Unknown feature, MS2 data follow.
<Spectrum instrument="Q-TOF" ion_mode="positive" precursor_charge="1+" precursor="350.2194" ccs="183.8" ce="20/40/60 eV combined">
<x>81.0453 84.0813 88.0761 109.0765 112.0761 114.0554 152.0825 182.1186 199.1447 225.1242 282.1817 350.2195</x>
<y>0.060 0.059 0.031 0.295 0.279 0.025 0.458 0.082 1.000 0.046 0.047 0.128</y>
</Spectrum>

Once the [M+H]+ adduct is accounted for, M = 350.2194 - 1.0073 = 349.2121 Da.
Within 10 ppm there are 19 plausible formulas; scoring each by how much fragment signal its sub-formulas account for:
C14H28FN5O4 -1.2 ppm, 98%
C17H27N5O3 +2.1 ppm, 100%
C11H28N9O2P +5.1 ppm, 100%
C12H25F2N9O -8.3 ppm, 93%
C15H26F3N5O +9.1 ppm, 95%
Fragment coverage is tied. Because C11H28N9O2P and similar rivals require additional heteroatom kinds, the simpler C17H27N5O3 is chosen (+2.1 ppm; RDBE 7).
Fragment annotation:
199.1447 C10H19N2O2+, loss of C7H9N3O
182.1186 C10H16NO2+, loss of C7H12N4O
152.0825 C7H10N3O+, loss of C10H18N2O2
112.0761 C6H10NO+, loss of C11H18N4O2
109.0765 C6H9N2+, loss of C11H19N3O3
Substructure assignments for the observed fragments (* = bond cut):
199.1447 *N1CCC(C(=O)N2CCOCC2)CC1
182.1186 *CCC(CC*)C(=O)N1CCOCC1
152.0825 *C(=O)NCCCn1cccn1
109.0765 *CCCn1cccn1
Assigned: 4-(morpholine-4-carbonyl)-N-[3-(1H-pyrazol-1-yl)propyl]piperidine-1-carboxamide / C17H27N5O3 / O=C(NCCCn1cccn1)N1CCC(C(=O)N2CCOCC2)CC1
